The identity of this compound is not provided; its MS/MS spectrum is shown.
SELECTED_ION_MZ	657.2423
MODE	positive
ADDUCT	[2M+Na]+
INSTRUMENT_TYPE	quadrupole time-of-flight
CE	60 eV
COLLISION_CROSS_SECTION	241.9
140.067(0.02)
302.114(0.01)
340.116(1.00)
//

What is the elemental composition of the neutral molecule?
C17H19NO5
Best-matching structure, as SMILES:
COCC1CC(OC)CN1C(=O)c1cc2ccccc2c(=O)o1
Compound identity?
3-[(2S,4S)-4-methoxy-2-(methoxymethyl)pyrrolidine-1-carbonyl]-1H-isochromen-1-one
